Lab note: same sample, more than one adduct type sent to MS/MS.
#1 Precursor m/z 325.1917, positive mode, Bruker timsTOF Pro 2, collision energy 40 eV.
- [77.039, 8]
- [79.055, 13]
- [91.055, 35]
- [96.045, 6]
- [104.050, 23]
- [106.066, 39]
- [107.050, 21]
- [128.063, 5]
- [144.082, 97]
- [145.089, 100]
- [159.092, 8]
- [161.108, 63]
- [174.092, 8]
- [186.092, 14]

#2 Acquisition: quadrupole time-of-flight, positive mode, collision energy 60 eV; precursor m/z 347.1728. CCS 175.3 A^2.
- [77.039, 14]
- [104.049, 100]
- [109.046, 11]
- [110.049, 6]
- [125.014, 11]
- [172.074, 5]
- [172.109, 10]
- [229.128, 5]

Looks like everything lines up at 324.1844 from 325.1917 as [M+H]+, 324.1836 from 347.1728 as [M+Na]+ neutral.
- Deduce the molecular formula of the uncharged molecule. C20H24N2O2
- Fragment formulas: from the [M+H]+ precursor, 161.108 C10H13N2+; 145.089 C10H11N+; 144.082 C10H10N+; 106.066 C7H8N+; 91.055 C7H7+
- Best-matching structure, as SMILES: CCOC(C(=O)NC1CCN(c2ccccc2)C1)c1ccccc1
